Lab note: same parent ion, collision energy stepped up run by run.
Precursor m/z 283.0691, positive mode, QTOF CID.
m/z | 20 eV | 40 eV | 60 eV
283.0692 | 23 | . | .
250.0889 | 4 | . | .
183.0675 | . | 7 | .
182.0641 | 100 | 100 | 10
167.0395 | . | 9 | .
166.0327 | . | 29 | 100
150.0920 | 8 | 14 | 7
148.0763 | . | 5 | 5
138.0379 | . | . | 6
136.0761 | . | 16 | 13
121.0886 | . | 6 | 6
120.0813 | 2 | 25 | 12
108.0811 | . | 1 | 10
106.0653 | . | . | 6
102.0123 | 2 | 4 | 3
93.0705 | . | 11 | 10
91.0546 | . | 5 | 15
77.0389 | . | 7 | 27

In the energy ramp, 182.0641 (C9H12NOS+) starts as the base peak and 166.0327 (C8H8NOS+) ends as it.
Q: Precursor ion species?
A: [M+H]+
Q: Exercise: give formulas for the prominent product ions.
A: 182.0641 C9H12NOS+, 166.0327 C8H8NOS+, 150.0920 C9H12NO+, 136.0761 C8H10NO+, 120.0813 C8H10N+, 108.0811 C7H10N+, 91.0546 C7H7+
Q: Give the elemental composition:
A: C11H14N4OS2
Q: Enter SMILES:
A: COc1c(C)cnc(CSc2nnc(N)s2)c1C
